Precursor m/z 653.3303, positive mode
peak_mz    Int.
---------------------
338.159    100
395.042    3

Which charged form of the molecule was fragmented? [2M+Na]+
Give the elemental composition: C16H21N5O2
What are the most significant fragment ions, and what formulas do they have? 338.159 C16H21N5NaO2+
MS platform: Bruker timsTOF Pro 2
Which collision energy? 20/40/60 eV combined
Collision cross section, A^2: 238.6
